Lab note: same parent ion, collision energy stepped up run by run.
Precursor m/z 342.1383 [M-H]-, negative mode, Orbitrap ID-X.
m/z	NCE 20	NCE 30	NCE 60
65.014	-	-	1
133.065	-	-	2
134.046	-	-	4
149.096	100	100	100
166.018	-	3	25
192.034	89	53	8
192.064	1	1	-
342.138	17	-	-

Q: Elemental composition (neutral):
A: C17H21N5OS
Q: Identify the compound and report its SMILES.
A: Cc1ccc(C(C)C)c(OCCSc2nc3ncnc(N)c3[nH]2)c1
